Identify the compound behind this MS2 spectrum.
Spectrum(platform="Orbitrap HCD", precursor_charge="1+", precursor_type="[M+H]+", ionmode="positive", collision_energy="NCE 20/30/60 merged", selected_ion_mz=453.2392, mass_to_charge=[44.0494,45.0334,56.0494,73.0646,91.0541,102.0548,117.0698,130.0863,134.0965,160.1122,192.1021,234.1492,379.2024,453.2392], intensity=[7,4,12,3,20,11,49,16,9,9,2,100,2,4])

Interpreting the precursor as [M+H]+ gives M = 453.2392 - 1.0073, i.e. 452.2319 Da.
Formula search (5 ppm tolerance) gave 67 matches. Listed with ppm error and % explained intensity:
C19H32N8O3S +0.3 ppm, 100%
C21H35F3N2O3S -0.3 ppm, 100%
C17H34FN6O5P +1.5 ppm, 100%
C26H32N2O5 +1.8 ppm, 100%
C16H30F2N8O5 +2.7 ppm, 100%
Coverage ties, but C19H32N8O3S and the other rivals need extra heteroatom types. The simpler C26H32N2O5 is right (+1.8 ppm; RDBE 12).
Can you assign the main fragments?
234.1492 C14H20NO2+, loss of C12H13NO3
160.1122 C11H14N+, loss of C15H19NO5
134.0965 C9H12N+, loss of C17H21NO5
130.0863 C6H12NO2+, loss of C20H21NO3
117.0698 C9H9+, loss of C17H24N2O5
102.0548 C4H8NO2+, loss of C22H25NO3
91.0541 C7H7+, loss of C19H26N2O5; benzyl/tropylium
56.0494 C3H6N+, loss of C23H27NO5
44.0494 C2H6N+, loss of C24H27NO5
Fragment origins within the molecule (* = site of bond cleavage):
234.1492 *C(C)NC(CCc1ccccc1)C(=O)OCC
160.1122 *C(C)NC(*)CCc1ccccc1
134.0965 *NC(*)CCc1ccccc1
117.0698 *C1Cc2ccccc2C1
It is Delapril, C26H32N2O5; SMILES string CCOC(=O)C(CCc1ccccc1)NC(C)C(=O)N(CC(=O)O)C1Cc2ccccc2C1.
